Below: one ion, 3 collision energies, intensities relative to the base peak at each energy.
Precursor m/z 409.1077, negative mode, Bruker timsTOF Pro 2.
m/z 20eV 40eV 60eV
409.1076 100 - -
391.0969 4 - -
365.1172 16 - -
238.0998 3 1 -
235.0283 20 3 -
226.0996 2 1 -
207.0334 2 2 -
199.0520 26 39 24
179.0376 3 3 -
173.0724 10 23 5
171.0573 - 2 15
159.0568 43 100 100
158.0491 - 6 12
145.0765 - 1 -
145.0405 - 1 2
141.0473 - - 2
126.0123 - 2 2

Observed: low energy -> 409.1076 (C21H18ClN4O3-) base peak; high energy -> 159.0568 (C9H7N2O-) base peak.
{"adduct": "[M-H]-", "formula": "C21H19ClN4O3", "smiles": "Cc1nc2ccccc2c(=O)n1CC(=O)NC1CCN(c2ccc(Cl)cc2)C1=O", "name": "N-[1-(4-chlorophenyl)-2-oxopyrrolidin-3-yl]-2-(2-methyl-4-oxo-3,4-dihydroquinazolin-3-yl)acetamide"}
